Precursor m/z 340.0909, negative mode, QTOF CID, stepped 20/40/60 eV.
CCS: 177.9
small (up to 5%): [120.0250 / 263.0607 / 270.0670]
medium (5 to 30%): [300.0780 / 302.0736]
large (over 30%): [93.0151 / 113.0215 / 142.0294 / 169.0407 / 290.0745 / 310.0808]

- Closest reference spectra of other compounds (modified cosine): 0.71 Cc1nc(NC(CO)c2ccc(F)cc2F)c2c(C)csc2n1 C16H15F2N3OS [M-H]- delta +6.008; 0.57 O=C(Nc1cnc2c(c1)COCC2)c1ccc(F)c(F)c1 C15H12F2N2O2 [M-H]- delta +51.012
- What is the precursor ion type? [M-H]-
- Possible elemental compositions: C13H25ClNO3PS (+0.1 ppm), C18H13F2N3O2 (+1.7 ppm), C12H15N5O7 (+3.0 ppm), C17H18ClF2NO2 (-3.6 ppm), C7H19ClF3N7OS (-9.0 ppm); 79 CHNOPSFCl formulas within 10 ppm
- Predicted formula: C18H13F2N3O2
- Fragment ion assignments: 310.0808 C17H10F2N3O-; 302.0736 C18H9FN3O-; 300.0780 C18H10N3O2-; 270.0670 C17H8N3O-; 169.0407 C10H5N2O-; 120.0250 C7H3FN-; 113.0215 C6H3F2-; 93.0151 C6H2F-
- What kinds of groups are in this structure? alcohol; benzene ring; furan; pyrimidine; aryl fluoride
- Resolved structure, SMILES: c1ccc(F)c(C(CO)Nc2ncnc3c2oc2ccccc23)c1F
